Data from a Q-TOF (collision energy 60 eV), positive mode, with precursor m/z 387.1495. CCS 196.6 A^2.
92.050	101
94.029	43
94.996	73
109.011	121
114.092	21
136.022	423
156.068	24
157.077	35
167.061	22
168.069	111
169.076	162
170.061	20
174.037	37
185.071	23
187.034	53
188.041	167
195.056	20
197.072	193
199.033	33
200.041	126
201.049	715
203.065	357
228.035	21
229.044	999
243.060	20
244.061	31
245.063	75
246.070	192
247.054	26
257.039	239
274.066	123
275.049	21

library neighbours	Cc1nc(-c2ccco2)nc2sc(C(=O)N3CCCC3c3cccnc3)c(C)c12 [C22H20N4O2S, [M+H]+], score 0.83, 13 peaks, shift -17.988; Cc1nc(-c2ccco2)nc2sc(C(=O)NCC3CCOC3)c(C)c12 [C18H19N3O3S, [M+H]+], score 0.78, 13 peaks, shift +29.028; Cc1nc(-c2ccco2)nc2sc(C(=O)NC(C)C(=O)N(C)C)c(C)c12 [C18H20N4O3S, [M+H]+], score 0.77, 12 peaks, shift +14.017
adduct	[M+H]+
formula	C19H22N4O3S
fragments	274.066 C13H12N3O2S+; 257.039 C13H9N2O2S+; 246.070 C12H12N3OS+; 229.044 C12H9N2OS+; 203.065 C11H11N2S+; 201.049 C11H9N2S+; 200.041 C11H8N2S+; 188.041 C10H8N2S+
name	N-(2-{[2-(furan-2-yl)-4,5-dimethylthieno[2,3-d]pyrimidin-6-yl]formamido}ethyl)-2-methylpropanamide
smiles	Cc1nc(-c2ccco2)nc2sc(C(=O)NCCNC(=O)C(C)C)c(C)c12
